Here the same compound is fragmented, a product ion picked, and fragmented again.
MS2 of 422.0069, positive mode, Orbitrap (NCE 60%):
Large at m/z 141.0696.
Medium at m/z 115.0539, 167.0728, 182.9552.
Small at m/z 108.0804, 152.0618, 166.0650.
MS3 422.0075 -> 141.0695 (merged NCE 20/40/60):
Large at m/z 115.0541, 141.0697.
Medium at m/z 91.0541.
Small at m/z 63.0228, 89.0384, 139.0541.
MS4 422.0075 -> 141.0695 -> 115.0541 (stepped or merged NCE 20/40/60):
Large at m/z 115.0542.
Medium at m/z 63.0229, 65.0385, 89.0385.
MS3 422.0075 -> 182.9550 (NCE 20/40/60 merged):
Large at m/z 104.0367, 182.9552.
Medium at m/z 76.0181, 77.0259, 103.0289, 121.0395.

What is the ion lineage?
C19H13BrN5S+ -(C8H4BrN5S)-> C11H9+ -(C2H2)-> C9H7+
1. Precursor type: [M+H]+
2. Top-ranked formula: C19H12BrN5S
3. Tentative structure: c1ccc2cccc(Cc3nn4c(-c5cncc(Br)c5)nnc4s3)c2c1
4. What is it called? 3-(5-bromo-3-pyridinyl)-6-(1-naphthylmethyl)[1,2,4]triazolo[3,4-b][1,3,4]thiadiazole
